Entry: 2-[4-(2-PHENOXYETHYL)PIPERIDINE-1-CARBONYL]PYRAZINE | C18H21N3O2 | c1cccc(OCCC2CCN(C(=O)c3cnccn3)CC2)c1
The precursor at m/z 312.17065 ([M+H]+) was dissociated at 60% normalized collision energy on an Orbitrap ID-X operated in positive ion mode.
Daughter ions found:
52.01791:7 55.05396:3 67.05386:13 82.06479:2 95.04875:3 95.08514:6 97.03921:100 107.02351:2 112.11169:3 125.03410:32 136.05022:7
